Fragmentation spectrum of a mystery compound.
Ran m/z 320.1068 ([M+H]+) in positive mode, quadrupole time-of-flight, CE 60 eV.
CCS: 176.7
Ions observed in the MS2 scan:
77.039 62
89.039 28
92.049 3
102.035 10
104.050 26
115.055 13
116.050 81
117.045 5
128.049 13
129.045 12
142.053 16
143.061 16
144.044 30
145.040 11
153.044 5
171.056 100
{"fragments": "171.056 C10H7N2O+; 143.061 C9H7N2+; 77.039 C6H5+", "formula": "C15H17N3O3S", "smiles": "CN(C(=O)c1cnn(-c2ccccc2)c1)C1CCS(=O)(=O)C1", "name": "N-(1,1-dioxo-1lambda6-thiolan-3-yl)-N-methyl-1-phenyl-1H-pyrazole-4-carboxamide"}
